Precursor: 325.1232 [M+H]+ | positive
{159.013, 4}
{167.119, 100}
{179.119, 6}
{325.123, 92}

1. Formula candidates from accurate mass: C12H21FN2O5S (+1.2 ppm), C15H18ClFN4O (+1.9 ppm), C20H20O2S (-7.6 ppm), C9H21N6O3PS (+8.0 ppm); 57 CHNOPSFCl formulas within 10 ppm
2. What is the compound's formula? C15H18ClFN4O
3. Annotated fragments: 179.119 C10H15N2O+; 167.119 C9H15N2O+; 159.013 C6H5ClFN2+
4. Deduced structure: Cn1ccnc1C1OCCCC1CNc1ncc(Cl)cc1F
5. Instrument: Bruker timsTOF Pro 2
6. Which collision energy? 20 eV
7. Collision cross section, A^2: 170.3
